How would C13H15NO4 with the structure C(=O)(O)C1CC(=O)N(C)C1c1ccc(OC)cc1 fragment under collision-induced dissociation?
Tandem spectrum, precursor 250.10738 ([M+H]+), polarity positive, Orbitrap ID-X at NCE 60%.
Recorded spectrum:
m/z | RA | Annotation
58.02849 | 100 | C2H4NO+
91.05390 | 91 | C7H7+
107.04879 | 17 | C7H7O+
115.05396 | 30 | C9H7+
117.06960 | 17 | C9H9+
132.05669 | 41 | C9H8O+
145.06451 | 57 | C10H9O+
147.08019 | 45 | C10H11O+
